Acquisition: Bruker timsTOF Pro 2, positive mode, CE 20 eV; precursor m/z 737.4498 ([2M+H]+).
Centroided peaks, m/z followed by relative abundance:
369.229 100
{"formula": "C21H28N4O2"}
